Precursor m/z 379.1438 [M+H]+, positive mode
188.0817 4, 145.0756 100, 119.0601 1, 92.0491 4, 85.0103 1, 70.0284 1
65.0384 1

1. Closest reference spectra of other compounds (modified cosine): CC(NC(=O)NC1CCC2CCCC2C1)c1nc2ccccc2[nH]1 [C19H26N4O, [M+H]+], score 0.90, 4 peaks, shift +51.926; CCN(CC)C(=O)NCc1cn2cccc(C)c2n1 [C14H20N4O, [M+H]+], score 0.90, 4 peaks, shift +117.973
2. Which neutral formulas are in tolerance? C17H28ClFN2S2 (-0.3 ppm), C17H22N4O4S (+0.9 ppm), C13H26F3N2O3PS (+3.0 ppm), C20H21F3N2S (-3.3 ppm); 64 CHNOPSFCl formulas within 5 ppm
3. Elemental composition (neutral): C17H22N4O4S
4. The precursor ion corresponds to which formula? C17H23N4O4S+
5. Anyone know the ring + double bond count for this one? 9
6. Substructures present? sulfone; urea; benzene ring; morpholine; imidazole
7. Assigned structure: CC(NC(=O)N1CCOC2(CCS(=O)(=O)C2)C1)c1nc2ccccc2[nH]1
8. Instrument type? Orbitrap ID-X
9. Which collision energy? NCE 60%
